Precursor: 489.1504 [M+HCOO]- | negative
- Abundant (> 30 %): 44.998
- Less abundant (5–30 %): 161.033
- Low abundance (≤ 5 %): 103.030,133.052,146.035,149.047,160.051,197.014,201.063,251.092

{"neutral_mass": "444.1522", "candidate_formulas": "C21H19F3N6O2 (+0.1 ppm), C10H28Cl2F2N10OS (+1.9 ppm), C11H25F4N6O6P (+2.8 ppm), C17H26FN6O3PS (+3.0 ppm); 125 CHNOPSFCl formulas within 5 ppm", "formula": "C21H19F3N6O2", "smiles": "O=C(Cn1cnc2ncccc2c1=O)N1CC2CN(c3ccc(C(F)(F)F)cn3)CC2C1", "instrument": "Orbitrap ID-X", "collision_energy": "60% (normalized)"}
